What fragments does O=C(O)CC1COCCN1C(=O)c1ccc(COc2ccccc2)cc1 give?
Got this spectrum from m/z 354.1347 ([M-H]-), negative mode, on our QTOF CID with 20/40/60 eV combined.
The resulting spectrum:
93.0345:241[C6H5O-] 133.0538:55[C8H7NO-] 146.0608:32[C9H8NO-] 159.0691:35[C10H9NO-] 160.0772:27[C10H10NO-] 252.1028:28[C16H14NO2-] 310.1450:999[C19H20NO3-] 354.1356:839[C20H20NO5-]
Ion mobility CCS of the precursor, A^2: 184.4
